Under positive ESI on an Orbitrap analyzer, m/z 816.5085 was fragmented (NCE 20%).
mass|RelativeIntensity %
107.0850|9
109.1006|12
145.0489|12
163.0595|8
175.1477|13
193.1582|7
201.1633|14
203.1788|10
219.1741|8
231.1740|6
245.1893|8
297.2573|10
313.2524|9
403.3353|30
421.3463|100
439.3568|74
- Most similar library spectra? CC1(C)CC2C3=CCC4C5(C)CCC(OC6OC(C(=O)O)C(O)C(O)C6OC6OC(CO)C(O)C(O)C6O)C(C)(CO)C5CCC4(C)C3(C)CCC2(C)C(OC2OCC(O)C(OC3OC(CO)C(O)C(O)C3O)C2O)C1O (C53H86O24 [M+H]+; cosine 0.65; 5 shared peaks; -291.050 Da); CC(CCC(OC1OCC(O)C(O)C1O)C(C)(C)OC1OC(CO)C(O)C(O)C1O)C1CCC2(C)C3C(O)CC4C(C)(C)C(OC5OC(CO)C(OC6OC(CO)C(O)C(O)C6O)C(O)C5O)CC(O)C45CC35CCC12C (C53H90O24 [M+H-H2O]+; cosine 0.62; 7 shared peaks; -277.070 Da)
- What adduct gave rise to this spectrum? [M+NH4]+
- Which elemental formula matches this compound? C42H70O14
- Resolved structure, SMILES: CC(=CCCC(CO)C1CCC2(C)C3CCC4C(C)(C)C(OC5OC(CO)C(O)C(O)C5O)CC(O)C45CC35CCC12C)COC1OC(CO)C(O)C(O)C1O
